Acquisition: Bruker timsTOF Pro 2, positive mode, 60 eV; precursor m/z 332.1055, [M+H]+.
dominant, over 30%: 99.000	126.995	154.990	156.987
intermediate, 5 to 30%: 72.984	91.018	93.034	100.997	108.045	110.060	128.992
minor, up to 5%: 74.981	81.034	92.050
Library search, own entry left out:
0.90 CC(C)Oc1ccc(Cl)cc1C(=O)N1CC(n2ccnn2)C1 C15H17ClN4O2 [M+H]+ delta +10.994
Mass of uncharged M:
331.0975
Formula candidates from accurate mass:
C18H18ClNO3 (+2.1 ppm), C9H23ClN5O2PS (-4.9 ppm), C12H18F4NO3P (+6.6 ppm); 66 CHNOPSFCl formulas within 10 ppm
Write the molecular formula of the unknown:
C18H18ClNO3
Key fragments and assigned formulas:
154.990 C7H4ClO2+; 126.995 C6H4ClO+; 110.060 C6H8NO+; 108.045 C6H6NO+; 99.000 C5H4Cl+
Putative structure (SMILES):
O=C(Nc1ccc(OC2CCCC2)cc1)c1ccc(O)c(Cl)c1
